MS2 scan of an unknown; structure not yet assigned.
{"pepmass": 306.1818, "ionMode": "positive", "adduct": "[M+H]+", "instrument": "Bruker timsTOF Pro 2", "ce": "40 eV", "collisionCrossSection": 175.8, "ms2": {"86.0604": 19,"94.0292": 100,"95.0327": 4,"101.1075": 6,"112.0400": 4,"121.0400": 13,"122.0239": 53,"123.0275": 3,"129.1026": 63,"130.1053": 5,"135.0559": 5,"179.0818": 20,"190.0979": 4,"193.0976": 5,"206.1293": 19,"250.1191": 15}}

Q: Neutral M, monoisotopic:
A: 305.1739
Q: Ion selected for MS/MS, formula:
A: C16H24N3O3+
Q: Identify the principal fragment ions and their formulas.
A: 250.1191 C12H16N3O3+; 206.1293 C11H16N3O+; 179.0818 C9H11N2O2+; 129.1026 C6H13N2O+; 122.0239 C6H4NO2+; 121.0400 C6H5N2O+; 94.0292 C5H4NO+; 86.0604 C4H8NO+
Q: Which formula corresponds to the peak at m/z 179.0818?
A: C9H11N2O2+
Q: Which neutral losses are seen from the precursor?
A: C4H8 (butene) to 250.1191
Q: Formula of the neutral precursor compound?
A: C16H23N3O3
Q: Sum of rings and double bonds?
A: 7
Q: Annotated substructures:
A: amide; lactam; pyridine; piperazine
Q: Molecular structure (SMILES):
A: CC1CN(C)C(=O)CN1C(=O)c1ccc(OC(C)(C)C)cn1
